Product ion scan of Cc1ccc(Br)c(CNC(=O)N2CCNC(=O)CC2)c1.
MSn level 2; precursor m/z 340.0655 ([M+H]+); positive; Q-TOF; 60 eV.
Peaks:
major [30-100%] at m/z 86.060,99.056,103.055,104.062,182.981.
moderate [5-30%] at m/z 73.078,78.047.
CCS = 164.4
